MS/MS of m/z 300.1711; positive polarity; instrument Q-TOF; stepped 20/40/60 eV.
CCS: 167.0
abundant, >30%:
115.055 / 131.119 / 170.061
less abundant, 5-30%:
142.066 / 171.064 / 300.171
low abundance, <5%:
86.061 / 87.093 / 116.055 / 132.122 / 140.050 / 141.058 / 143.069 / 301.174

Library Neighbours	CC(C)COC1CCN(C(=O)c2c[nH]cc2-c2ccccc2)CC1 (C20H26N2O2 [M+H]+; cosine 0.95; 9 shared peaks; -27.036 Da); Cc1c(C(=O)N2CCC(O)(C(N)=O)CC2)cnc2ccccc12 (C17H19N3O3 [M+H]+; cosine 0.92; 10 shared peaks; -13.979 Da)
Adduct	[M+H]+
Candidate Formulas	C8H23FN7O2P (+1.1 ppm), C17H21N3O2 (+1.5 ppm), C13H27ClFNO3 (-8.4 ppm); 23 CHNOPSFCl formulas within 10 ppm
Formula	C17H21N3O2
Fragments	170.061 C11H8NO+, 142.066 C10H8N+, 131.119 C6H15N2O+
Smiles	CN(C)C1CN(C(=O)c2c[nH]cc2-c2ccccc2)CC1O
